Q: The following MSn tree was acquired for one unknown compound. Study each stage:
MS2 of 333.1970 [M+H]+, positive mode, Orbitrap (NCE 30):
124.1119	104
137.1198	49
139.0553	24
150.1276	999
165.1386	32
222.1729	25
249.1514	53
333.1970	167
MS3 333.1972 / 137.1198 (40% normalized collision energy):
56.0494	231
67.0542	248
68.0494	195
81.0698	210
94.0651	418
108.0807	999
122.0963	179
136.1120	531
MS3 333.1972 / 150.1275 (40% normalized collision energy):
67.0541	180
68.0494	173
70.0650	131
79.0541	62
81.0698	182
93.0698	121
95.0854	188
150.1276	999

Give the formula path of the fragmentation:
C19H26FN2O2+, minus C10H11FNO2 gives C9H15N+
C19H26FN2O2+, minus C9H10FNO2 gives C10H16N+
{"formula": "C19H25FN2O2", "smiles": "CC(Oc1ccccc1F)C(=O)N1CC(N2CC3CCCC3C2)C1"}
